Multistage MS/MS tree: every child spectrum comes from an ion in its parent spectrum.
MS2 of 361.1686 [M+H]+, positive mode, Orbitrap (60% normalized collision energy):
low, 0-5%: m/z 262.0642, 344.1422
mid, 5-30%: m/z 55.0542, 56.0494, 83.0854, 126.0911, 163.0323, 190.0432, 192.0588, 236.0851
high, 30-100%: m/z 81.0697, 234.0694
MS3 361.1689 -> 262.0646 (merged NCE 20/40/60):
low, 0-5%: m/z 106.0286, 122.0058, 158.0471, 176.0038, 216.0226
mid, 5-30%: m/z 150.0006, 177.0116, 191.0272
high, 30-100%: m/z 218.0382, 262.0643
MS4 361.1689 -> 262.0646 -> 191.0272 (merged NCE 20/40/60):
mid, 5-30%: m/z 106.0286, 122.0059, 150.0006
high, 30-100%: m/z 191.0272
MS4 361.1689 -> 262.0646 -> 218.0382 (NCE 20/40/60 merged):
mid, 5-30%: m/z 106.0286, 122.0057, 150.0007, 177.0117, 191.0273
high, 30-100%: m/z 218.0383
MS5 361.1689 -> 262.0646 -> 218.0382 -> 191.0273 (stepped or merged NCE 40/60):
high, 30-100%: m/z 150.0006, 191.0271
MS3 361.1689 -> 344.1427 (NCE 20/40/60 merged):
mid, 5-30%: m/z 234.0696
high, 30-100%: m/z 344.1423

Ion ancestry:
C18H25N4O2S+ -(C6H13N)-> C12H12N3O2S+ -(C3H5NO)-> C9H7N2OS+
C18H25N4O2S+ -(C6H13N)-> C12H12N3O2S+ -(C2H4O)-> C10H8N3OS+ -(CHN)-> C9H7N2OS+
C18H25N4O2S+ -(H3N)-> C18H22N3O2S+
Q: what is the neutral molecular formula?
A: C18H24N4O2S
Q: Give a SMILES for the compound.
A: NC1CCCC(C(=O)Nc2ccc3nc(N4CCOCC4)sc3c2)C1
